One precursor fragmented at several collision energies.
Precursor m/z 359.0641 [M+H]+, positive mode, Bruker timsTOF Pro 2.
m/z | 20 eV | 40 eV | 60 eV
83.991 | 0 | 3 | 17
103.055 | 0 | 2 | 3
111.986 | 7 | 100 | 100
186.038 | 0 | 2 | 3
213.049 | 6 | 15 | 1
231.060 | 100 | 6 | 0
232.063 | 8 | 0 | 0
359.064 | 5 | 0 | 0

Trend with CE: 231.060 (C12H11N2OS+) dominant early, 111.986 (C4H2NOS+) dominant late.
Which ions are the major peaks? 231.060 C12H11N2OS+; 213.049 C12H9N2S+; 111.986 C4H2NOS+; 83.991 C3H2NS+. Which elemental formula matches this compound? C16H14N4O2S2. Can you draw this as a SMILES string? O=C(NCC(NC(=O)c1cscn1)c1ccccc1)c1cscn1.
